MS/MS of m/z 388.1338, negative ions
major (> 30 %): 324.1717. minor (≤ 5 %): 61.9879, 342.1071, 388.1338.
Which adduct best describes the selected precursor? [M-H]-
What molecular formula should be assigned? C19H23N3O4S
Note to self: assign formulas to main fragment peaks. 324.1717 C19H22N3O2-
Propose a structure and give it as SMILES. COc1ccc(CCC(=O)Nc2cc3c(cc2C)N(C)S(=O)(=O)N3C)cc1
MS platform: Orbitrap ID-X
CE: NCE 15%
